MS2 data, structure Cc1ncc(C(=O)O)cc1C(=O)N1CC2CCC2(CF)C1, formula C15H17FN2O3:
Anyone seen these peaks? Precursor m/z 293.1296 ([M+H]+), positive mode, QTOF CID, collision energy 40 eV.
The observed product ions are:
<p m="80.050" h="0.077"/>
<p m="82.066" h="0.030"/>
<p m="92.050" h="0.036"/>
<p m="108.045" h="0.172"/>
<p m="118.029" h="0.027"/>
<p m="120.046" h="0.035"/>
<p m="128.088" h="0.046"/>
<p m="130.103" h="0.149"/>
<p m="136.040" h="0.779"/>
<p m="164.035" h="1.000"/>
<p m="166.051" h="0.544"/>
<p m="293.131" h="0.037"/>
